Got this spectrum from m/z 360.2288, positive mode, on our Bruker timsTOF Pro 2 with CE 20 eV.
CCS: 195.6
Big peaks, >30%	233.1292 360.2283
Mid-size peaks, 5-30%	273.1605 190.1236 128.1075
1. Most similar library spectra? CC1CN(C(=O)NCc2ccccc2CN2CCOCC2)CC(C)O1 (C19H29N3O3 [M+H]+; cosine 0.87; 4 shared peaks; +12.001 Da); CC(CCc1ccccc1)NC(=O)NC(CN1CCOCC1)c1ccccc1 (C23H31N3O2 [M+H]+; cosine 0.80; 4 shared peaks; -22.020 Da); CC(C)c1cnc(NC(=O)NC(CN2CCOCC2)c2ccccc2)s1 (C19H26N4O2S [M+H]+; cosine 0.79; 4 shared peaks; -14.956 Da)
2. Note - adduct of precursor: [M+H]+
3. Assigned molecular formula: C20H29N3O3
4. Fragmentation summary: 273.1605 C16H21N2O2+, 233.1292 C13H17N2O2+, 190.1236 C12H16NO+, 128.1075 C7H14NO+
5. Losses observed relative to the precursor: C4H9NO (morpholine) to 273.1605
6. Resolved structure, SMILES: O=C(NC(CN1CCOCC1)c1ccccc1)N1CC2(CCOCC2)C1
